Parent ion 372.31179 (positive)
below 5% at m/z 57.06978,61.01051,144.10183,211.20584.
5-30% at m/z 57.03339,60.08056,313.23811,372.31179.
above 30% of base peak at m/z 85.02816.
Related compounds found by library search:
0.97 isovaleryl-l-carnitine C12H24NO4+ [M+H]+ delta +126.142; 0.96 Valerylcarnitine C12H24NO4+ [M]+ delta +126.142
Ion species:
[M]+
What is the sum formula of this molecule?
C21H42NO4+
Major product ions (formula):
313.23811 C18H33O4+; 85.02816 C4H5O2+; 60.08056 C3H10N+
Any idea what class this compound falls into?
Quaternary ammonium salts
NP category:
Fatty acids; Fatty esters; Fatty acyl carnitines
Identified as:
Tetradecanoylcarnitine
Deduced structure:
CCCCCCCCCCCCCC(=O)OC(CC(=O)O)C[N+](C)(C)C
Family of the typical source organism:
Hominidae
MS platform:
Orbitrap ID-X
CE:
merged NCE 20/30/60
